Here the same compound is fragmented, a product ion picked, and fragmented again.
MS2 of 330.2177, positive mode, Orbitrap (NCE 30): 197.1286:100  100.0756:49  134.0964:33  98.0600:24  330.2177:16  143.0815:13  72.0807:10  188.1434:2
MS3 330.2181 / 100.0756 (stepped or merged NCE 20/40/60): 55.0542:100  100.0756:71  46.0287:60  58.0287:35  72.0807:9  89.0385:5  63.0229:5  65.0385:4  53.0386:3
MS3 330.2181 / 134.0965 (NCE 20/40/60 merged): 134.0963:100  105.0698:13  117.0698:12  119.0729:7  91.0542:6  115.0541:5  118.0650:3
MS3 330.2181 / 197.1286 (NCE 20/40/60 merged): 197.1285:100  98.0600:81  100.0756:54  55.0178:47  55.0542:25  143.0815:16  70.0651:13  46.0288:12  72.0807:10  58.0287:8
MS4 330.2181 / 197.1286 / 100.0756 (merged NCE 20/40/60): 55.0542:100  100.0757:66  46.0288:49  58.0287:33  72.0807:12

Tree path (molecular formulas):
C19H28N3O2+, minus C14H18N2O gives C5H10NO+
C19H28N3O2+, minus C10H16N2O2 gives C9H12N+
C19H28N3O2+, minus C9H11N gives C10H17N2O2+, minus C5H7NO gives C5H10NO+
adduct: [M+H]+
formula: C19H27N3O2
smiles: CCC(CNC(=O)C1CCCC(=O)N1)N1CCc2ccccc2C1
